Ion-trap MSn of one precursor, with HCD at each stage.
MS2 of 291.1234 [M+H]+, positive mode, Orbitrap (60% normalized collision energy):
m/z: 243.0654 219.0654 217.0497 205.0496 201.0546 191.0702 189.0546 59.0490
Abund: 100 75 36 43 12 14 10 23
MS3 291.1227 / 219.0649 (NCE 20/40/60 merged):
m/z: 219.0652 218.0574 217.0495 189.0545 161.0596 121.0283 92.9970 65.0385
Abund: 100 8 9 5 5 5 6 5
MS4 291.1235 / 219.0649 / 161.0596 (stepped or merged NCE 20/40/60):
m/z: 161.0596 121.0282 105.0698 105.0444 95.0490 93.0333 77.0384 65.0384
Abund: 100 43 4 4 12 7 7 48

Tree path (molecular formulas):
C16H19O5+, minus C4H8O gives C12H11O4+, minus C2H2O2 gives C10H9O2+
- State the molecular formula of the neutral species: C16H18O5
- Can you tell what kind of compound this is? Organoheterocyclic compounds > Benzopyrans
- Which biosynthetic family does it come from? Polyketides > Chromanes > Chromones
- Structure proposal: c12cc3oc(C)cc(=O)c3c(OC)c1CC(C(C)(C)O)O2
- What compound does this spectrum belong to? 5-O-Methylvisamminol
